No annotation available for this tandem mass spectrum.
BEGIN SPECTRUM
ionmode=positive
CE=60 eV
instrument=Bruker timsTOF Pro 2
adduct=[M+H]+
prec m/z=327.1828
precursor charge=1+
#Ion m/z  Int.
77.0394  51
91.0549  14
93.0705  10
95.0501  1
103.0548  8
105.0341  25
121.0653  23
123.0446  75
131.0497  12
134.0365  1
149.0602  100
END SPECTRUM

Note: [M+H]+ assumed; M = 327.1828 - 1.0073 = 326.1755 Da.
formula_candidates=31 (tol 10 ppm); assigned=C18H22N4O2; error=+3.8 ppm; rdbe=10
MS2 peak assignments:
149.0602 C9H9O2+, loss of C9H14N4
123.0446 C7H7O2+, loss of C11H16N4
121.0653 C8H9O+, loss of C10H14N4O
105.0341 C7H5O+, loss of C11H18N4O
77.0394 C6H5+, loss of C12H18N4O2; phenyl
Bond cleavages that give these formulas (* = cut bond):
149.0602 *Cc1ccc2c(c1)OCCO2
Final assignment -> 4-cyclopropyl-1-{1-[(2,3-dihydro-1,4-benzodioxin-6-yl)methyl]pyrrolidin-3-yl}-1H-1,2,3-triazole, C18H22N4O2, c1cc2c(cc1CN1CCC(n3cc(C4CC4)nn3)C1)OCCO2
